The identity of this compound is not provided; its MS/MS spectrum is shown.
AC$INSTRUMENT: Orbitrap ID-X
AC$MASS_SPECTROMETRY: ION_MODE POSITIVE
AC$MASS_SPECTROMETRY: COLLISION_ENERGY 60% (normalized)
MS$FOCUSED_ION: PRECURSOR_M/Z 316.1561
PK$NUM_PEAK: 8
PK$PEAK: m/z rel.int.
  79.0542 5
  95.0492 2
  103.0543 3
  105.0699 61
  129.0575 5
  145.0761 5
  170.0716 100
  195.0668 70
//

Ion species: [M+H]+
What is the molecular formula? C19H17N5
Structure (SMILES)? CC(N=C(NC#N)Nc1cccc2ncccc12)c1ccccc1
